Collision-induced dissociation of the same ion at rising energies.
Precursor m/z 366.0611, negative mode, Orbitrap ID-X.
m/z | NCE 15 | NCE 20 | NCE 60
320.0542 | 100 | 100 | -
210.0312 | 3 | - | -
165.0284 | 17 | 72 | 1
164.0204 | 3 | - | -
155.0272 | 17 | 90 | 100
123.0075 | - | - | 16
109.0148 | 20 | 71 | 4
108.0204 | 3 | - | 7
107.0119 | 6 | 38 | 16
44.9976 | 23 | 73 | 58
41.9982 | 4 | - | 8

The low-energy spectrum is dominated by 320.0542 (C13H11ClN5O3-), the high-energy spectrum by 155.0272 (C8H8ClO-).
Q: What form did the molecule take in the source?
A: [M+HCOO]-
Q: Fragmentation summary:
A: 320.0542 C13H11ClN5O3-, 155.0272 C8H8ClO-
Q: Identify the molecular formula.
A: C13H12ClN5O3
Q: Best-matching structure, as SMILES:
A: Cc1cc(OCc2nc(-c3nonc3N)no2)cc(C)c1Cl
